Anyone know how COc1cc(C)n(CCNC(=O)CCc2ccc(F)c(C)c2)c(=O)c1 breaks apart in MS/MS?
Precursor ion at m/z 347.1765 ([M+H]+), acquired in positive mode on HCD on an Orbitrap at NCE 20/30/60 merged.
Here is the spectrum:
abundant: m/z 123.060 [C8H8F+], 208.113 [C12H15FNO+]
less abundant: m/z 140.071 [C7H10NO2+], 164.087 [C10H11FN+], 166.086 [C9H12NO2+], 183.113 [C9H15N2O2+], 347.177 [C19H24FN2O3+]
low abundance: m/z 44.049 [C2H6N+], 137.076 [C9H10F+]
